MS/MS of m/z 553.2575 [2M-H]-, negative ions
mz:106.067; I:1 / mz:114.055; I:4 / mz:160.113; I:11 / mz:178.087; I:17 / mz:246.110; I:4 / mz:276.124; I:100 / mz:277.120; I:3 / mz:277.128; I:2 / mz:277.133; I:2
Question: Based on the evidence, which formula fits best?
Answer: C15H19NO4
Question: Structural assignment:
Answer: Cc1cccc(OC(C)C(=O)N2CCC(C(=O)O)C2)c1
Question: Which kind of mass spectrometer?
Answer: Bruker timsTOF Pro 2
Question: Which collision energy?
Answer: 40 eV
Question: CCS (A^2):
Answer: 234.7
